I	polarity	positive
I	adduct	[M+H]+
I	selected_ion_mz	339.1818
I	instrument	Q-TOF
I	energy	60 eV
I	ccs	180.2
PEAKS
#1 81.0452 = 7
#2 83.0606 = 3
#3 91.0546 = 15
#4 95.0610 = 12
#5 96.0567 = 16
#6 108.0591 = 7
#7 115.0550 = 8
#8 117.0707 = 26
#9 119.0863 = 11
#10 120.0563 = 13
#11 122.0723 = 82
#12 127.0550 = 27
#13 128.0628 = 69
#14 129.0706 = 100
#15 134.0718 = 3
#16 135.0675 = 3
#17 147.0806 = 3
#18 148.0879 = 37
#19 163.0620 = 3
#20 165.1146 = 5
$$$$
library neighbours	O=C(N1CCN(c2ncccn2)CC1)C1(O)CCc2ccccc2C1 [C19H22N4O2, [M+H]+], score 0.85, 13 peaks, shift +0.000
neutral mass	338.1743
candidate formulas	C19H22N4O2 (+0.7 ppm), C11H26N6O4S (+2.7 ppm), C14H22F4N4O (+4.6 ppm), C15H28ClFN2O3 (-8.1 ppm), C14H20F2N8 (-10.0 ppm); 38 CHNOPSFCl formulas within 10 ppm
formula	C19H22N4O2
precursor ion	C19H23N4O2+
groups	amide, alcohol, benzene ring, piperazine
smiles	c1cccc2c1CC(O)(C(=O)N1CCN(c3cccnn3)CC1)CC2
